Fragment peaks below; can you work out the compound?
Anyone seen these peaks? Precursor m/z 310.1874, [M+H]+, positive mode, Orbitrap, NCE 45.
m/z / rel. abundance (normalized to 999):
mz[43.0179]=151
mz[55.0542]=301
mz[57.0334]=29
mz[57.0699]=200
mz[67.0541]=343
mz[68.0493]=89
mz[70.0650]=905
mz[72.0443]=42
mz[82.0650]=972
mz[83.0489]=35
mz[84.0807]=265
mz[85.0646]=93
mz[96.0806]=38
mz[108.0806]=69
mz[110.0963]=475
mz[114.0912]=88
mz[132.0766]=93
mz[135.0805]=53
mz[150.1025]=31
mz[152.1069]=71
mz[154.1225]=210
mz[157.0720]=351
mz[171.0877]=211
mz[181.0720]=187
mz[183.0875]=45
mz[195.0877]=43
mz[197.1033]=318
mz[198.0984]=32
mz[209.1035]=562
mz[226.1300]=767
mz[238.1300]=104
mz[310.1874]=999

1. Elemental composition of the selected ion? C14H24N5O3+
2. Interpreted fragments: 226.1300 C9H16N5O2+; 209.1035 C9H13N4O2+; 197.1033 C8H13N4O2+; 157.0720 C5H9N4O2+; 110.0963 C7H12N+; 82.0650 C5H8N+; 70.0650 C4H8N+; 67.0541 C5H7+
3. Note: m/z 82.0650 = C5H8N+
4. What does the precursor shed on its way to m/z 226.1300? C5H8O
5. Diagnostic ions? 70.0650 = pyrrolinium (proline/pyrrolidine immonium)
6. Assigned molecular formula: C14H23N5O3
7. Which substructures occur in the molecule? methoxy; tertiary amine; aniline nitrogen; pyrrolidine
8. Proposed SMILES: c1(NC2CCN(C3CCOCC3)C2)nc(OC)nc(OC)n1
9. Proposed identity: 4,6-dimethoxy-N-[1-(oxan-4-yl)pyrrolidin-3-yl]-1,3,5-triazin-2-amine
